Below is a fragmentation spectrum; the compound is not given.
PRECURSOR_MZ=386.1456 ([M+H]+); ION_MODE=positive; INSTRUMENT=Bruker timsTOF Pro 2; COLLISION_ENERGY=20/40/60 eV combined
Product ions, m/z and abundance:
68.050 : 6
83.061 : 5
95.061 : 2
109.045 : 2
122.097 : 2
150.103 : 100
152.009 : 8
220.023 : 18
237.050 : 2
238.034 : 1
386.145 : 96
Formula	C19H20FN5OS
Smiles	CCc1nc2n(n1)CCCC2NC(=O)c1csc(Cc2cccc(F)c2)n1
